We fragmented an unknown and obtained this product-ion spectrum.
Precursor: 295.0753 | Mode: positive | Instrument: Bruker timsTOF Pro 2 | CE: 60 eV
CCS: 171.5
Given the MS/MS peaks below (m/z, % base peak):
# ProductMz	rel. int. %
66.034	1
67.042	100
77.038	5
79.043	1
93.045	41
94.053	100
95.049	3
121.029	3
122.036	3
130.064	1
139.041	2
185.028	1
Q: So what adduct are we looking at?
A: [M+H]+
Q: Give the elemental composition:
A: C13H14N2O4S
Q: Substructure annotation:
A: methoxy, aniline nitrogen, sulfonamide, benzene ring, pyridine
Q: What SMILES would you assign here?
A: COc1ccc(S(=O)(=O)Nc2cccnc2)cc1OC
